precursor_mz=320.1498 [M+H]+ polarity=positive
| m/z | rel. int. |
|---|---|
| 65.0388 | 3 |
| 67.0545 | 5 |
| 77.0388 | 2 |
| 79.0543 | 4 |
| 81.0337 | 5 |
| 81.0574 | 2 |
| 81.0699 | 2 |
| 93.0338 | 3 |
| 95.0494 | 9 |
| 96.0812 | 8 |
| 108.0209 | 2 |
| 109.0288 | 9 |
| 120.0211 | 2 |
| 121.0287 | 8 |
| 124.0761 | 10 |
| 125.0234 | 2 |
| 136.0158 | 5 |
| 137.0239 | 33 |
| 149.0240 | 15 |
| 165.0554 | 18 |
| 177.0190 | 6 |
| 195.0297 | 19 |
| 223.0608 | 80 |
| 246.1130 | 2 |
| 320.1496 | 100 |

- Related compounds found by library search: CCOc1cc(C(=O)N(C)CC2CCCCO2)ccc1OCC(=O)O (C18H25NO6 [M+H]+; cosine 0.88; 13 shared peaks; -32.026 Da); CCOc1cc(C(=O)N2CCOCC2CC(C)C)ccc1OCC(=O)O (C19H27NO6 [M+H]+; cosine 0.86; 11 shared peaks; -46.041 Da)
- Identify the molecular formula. C17H21NO5
- Main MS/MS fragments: 223.0608 C11H11O5+; 195.0297 C9H7O5+; 137.0239 C7H5O3+
- Structural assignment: C=C1CCN(C(=O)c2ccc(OCC(=O)O)c(OCC)c2)CC1
- Which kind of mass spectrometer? Bruker timsTOF Pro 2
- CE: stepped 20/40/60 eV
- Collision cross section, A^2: 179.3
